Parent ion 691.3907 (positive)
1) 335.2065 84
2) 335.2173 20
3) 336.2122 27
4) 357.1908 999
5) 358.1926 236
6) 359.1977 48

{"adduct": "[2M+Na]+", "formula": "C17H26N4O3", "fragments": "357.1908 C17H26N4NaO3+", "instrument": "Bruker timsTOF Pro 2", "collision_energy": "40 eV", "ccs": "248.9"}
